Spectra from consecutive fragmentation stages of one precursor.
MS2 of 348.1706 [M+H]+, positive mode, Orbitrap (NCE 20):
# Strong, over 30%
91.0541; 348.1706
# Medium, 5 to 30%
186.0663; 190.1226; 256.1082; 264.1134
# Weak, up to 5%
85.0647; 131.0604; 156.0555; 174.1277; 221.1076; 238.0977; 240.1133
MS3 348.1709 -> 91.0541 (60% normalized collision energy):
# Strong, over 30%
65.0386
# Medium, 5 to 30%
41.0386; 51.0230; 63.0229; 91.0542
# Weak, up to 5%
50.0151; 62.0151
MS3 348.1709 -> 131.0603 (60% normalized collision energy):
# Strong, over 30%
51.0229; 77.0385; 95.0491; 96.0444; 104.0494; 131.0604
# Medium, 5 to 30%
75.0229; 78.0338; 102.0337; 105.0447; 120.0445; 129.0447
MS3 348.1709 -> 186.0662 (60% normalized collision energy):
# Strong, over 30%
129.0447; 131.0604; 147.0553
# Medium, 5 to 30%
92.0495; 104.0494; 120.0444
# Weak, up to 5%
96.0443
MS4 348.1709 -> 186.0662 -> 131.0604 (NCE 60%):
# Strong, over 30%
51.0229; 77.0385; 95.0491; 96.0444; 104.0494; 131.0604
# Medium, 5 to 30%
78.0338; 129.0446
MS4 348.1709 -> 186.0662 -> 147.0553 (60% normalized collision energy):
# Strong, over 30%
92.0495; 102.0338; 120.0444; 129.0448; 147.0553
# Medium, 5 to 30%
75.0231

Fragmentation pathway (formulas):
C21H22N3O2+ -(C14H15N3O2)-> C7H7+
C21H22N3O2+ -(C13H15NO2)-> C8H7N2+
C21H22N3O2+ -(C11H14O)-> C10H8N3O+ -(C2HNO)-> C8H7N2+
C21H22N3O2+ -(C11H14O)-> C10H8N3O+ -(C2HN)-> C8H7N2O+
Q: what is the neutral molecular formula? C21H21N3O2
Structure, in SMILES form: O=C(c1nccc2cccnc12)N(Cc1ccccc1)CC1CCCO1
